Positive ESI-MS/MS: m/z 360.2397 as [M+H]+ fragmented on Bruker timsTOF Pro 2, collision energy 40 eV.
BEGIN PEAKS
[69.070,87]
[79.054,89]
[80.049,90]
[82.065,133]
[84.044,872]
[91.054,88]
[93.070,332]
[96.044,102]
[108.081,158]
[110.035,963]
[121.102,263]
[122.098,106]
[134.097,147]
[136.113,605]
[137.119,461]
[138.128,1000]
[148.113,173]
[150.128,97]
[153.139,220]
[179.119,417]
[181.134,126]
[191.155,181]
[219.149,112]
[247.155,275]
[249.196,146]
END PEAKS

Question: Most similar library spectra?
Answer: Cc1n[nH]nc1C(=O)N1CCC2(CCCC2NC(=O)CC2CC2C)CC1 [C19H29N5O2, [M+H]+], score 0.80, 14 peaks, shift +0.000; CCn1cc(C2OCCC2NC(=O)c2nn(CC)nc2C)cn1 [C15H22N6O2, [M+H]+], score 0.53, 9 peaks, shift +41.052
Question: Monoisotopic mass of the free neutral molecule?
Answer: 359.2321
Question: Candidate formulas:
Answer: C19H29N5O2 (+0.8 ppm), C19H37NOS2 (+2.1 ppm), C11H30FN7O5 (+8.8 ppm), C16H30F5N3 (-9.9 ppm); 19 CHNOPSFCl formulas within 10 ppm
Question: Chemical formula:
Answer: C19H29N5O2
Question: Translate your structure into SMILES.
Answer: Cc1n[nH]nc1C(=O)N1CCCC2C(NC(=O)CC3(C)CC3)C(C)(C)C21
